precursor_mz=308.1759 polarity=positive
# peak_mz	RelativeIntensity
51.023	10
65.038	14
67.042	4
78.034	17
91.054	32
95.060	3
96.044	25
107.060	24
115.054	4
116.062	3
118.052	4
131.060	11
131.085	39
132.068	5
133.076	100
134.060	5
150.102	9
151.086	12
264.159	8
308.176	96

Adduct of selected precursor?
[M+H]+
Calculate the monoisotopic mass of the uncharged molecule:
307.1685
Formula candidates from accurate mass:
C19H21N3O (+0.5 ppm), C9H19F2N9O (+1.8 ppm), C16H22FN3O2 (-3.2 ppm), C14H21F4N3 (+4.8 ppm); 8 CHNOPSFCl formulas within 5 ppm
Formula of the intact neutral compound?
C19H21N3O
For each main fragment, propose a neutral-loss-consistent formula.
151.086 C8H11N2O+, 133.076 C8H9N2+, 131.085 C10H11+, 107.060 C6H7N2+, 96.044 C5H6NO+, 91.054 C7H7+, 78.034 C5H4N+, 65.038 C5H5+
Number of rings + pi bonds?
11
What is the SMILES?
O=C(NC1CN(c2ccccn2)C1)C1CCCc2ccccc21
Which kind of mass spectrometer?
Orbitrap ID-X, MSn scans merged into one pseudo-MS2
Collision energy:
NCE 20/40/45/60 merged
